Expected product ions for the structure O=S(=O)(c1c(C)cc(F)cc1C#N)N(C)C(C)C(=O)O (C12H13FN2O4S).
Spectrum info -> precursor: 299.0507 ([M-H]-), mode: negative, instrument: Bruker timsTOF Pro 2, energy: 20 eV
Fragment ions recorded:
dominant, > 30 %	134.0414; 227.0297; 198.0029
intermediate, 5–30 %	150.0360; 299.0505
minor, ≤ 5 %	163.0677
CCS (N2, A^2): 170.0
